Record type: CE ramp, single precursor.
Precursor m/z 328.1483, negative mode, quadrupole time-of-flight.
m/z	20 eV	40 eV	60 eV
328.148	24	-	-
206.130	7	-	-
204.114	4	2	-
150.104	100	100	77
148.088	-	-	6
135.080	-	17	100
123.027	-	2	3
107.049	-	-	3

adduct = [M-H]-
fragments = 150.104 C8H12N3-
formula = C18H23N3OS
smiles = CC(SCc1ccccc1)C(=O)Nc1c2c(nn1C)CCCC2
